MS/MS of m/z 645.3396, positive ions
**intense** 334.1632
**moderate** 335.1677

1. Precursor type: [2M+Na]+
2. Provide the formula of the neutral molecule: C17H21N5O
3. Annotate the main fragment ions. 334.1632 C17H21N5NaO+
4. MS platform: Bruker timsTOF Pro 2
5. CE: stepped 20/40/60 eV
6. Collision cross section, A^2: 236.2
